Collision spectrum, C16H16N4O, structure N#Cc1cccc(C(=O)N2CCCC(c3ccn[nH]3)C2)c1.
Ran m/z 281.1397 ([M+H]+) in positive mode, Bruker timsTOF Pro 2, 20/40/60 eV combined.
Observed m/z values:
mz,intensity,formula
74.015,2,C6H2+
75.023,8,C6H3+
76.018,3,C5H2N+
81.045,6,C4H5N2+
102.034,86,C7H4N+
130.029,87,C8H4NO+
135.092,13,C8H11N2+
150.103,7,C8H12N3+
281.141,100,C16H17N4O+
CCS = 169.2
